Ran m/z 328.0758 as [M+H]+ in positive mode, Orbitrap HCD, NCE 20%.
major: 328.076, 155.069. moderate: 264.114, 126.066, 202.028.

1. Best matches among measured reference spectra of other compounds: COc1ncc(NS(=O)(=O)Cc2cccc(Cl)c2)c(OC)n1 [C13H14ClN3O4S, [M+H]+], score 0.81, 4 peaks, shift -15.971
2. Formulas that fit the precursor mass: C12H16ClF2NO5 (+0.1 ppm), C13H14FN3O4S (-1.2 ppm), C14H15F2N3S2 (+3.0 ppm), C13H17ClF3NOS (+4.2 ppm), C11H14ClN7OS (+4.9 ppm); 39 CHNOPSFCl formulas within 5 ppm
3. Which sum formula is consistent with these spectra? C13H14FN3O4S
4. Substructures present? methoxy, sulfonamide, benzene ring, pyrimidine, aryl fluoride
5. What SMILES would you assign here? COc1ncc(NS(=O)(=O)Cc2ccccc2F)c(OC)n1
